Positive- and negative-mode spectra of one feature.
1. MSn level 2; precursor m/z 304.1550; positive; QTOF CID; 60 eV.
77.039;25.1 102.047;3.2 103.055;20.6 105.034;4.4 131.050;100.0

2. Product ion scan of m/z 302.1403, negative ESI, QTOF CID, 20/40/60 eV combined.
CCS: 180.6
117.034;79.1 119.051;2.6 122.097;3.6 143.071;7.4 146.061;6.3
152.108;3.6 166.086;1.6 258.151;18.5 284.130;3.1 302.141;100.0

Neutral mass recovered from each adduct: 303.1477 from 304.1550 as [M+H]+; 303.1476 from 302.1403 as [M-H]-.
formula: C17H21NO4
fragments: from the [M-H]- precursor, 258.151 C16H20NO2-; 152.108 C9H14NO-; 146.061 C9H8NO-; 143.071 C7H11O3-; 117.034 C8H5O-
smiles: C1COCCC1C(CNCc1cc2ccccc2o1)C(=O)O
